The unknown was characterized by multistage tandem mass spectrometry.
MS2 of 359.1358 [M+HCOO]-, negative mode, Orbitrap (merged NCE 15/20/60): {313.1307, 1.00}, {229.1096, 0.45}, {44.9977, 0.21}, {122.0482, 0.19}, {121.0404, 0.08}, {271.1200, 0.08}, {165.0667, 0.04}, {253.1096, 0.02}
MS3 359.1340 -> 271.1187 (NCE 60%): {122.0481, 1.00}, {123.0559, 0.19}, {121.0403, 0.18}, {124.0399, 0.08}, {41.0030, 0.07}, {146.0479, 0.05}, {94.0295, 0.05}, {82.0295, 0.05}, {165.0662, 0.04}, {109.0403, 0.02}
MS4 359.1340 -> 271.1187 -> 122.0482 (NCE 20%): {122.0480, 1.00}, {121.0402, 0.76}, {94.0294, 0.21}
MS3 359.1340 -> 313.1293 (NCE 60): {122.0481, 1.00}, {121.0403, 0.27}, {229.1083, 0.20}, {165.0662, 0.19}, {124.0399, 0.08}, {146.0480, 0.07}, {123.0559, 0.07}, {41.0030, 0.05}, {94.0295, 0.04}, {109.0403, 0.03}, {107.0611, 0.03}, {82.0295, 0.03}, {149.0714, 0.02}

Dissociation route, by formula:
C17H19N4O5- -(C3H4O3)-> C14H15N4O2- -(C8H9N2O)-> C6H6N2O-
C17H19N4O5- -(CH2O2)-> C16H17N4O3-
Give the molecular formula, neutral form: C16H18N4O3
SMILES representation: CC(=O)Nc1ccc(Oc2ccc(NC(C)=O)c(N)c2)cc1N
